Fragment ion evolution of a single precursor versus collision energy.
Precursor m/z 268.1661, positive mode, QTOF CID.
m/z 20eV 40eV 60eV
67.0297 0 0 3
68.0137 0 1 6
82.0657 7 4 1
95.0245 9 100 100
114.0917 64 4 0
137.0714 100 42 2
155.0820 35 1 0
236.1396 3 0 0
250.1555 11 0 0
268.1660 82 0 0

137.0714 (C7H9N2O+) dominates at low energy and 95.0245 (C4H3N2O+) at high energy.
What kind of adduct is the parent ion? [M+H]+
Identify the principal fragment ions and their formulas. 250.1555 C13H20N3O2+; 137.0714 C7H9N2O+; 114.0917 C6H12NO+; 95.0245 C4H3N2O+
Provide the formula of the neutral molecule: C13H21N3O3
What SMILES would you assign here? COC1CC(CO)N(C(=O)c2cn(C(C)C)cn2)C1
